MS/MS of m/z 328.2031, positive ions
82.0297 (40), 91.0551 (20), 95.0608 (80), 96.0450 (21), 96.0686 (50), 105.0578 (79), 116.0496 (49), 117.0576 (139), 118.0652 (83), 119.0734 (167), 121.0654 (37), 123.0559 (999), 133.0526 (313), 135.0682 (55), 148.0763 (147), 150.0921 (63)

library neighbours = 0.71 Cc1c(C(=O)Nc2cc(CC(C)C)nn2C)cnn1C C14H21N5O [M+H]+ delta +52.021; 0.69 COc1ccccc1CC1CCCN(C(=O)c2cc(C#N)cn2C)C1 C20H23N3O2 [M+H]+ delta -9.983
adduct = [M+H]+
formula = C19H25N3O2
precursor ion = C19H26N3O2+
fragments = 148.0763 C9H10NO+; 133.0526 C8H7NO+; 123.0559 C6H7N2O+; 119.0734 C8H9N+; 117.0576 C8H7N+
smiles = COc1ccc2c(c1)CCN2C(=O)c1c(C)nn(C(C)(C)C)c1C
name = 1-(1-tert-butyl-3,5-dimethyl-1H-pyrazole-4-carbonyl)-5-methoxy-2,3-dihydro-1H-indole
instrument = Bruker timsTOF Pro 2
collision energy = 60 eV
ccs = 184.5
